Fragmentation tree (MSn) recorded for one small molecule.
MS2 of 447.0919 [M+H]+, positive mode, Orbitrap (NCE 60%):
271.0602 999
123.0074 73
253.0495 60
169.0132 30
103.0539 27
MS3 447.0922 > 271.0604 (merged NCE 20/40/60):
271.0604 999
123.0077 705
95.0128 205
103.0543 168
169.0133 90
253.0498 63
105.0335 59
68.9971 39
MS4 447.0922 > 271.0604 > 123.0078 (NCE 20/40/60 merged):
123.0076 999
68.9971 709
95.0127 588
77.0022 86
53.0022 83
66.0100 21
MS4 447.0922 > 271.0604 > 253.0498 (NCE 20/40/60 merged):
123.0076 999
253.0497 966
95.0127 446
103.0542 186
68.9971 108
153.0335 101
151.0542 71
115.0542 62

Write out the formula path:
C21H19O11+ -(C6H8O6)-> C15H11O5+ -(C9H8O2)-> C6H3O3+
C21H19O11+ -(C6H8O6)-> C15H11O5+ -(H2O)-> C15H9O4+
1. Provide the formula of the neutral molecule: C21H18O11
2. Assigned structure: O=C(O)C1OC(Oc2cc3oc(-c4ccccc4)cc(=O)c3c(O)c2O)C(O)C(O)C1O
3. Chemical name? Baicalin
4. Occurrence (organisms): Scutellaria baicalensis, Scutellaria lateriflora, Scutellaria barbata, Scutellaria amoena, among others
